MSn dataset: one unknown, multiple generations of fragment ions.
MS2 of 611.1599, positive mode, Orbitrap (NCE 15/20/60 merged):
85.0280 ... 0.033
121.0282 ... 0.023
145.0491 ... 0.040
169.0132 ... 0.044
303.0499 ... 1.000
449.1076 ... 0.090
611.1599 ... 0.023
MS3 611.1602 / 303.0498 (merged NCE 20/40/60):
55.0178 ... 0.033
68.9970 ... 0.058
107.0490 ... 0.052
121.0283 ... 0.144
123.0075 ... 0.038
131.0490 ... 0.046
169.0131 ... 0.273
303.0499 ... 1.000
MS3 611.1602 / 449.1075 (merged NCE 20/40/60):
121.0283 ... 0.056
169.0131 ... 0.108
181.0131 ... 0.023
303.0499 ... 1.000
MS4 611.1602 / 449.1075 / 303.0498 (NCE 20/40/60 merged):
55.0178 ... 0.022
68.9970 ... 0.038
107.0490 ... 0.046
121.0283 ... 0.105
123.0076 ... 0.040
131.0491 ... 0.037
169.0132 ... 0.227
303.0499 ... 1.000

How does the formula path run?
C27H31O16+, minus C12H20O9 gives C15H11O7+
C27H31O16+, minus C6H10O5 gives C21H21O11+, minus C6H10O4 gives C15H11O7+
Adduct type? [M+H]+. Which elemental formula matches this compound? C27H30O16. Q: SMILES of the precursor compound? CC1OC(Oc2cc(O)c3c(=O)c(O)c(-c4ccc(O)cc4)oc3c2O)C(O)C(OC2OC(CO)C(O)C(O)C2O)C1O. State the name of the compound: Rhodiosin. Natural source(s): Rhodiola rosea, Rhodiola sachalinensis, Rhodiola crenulata.
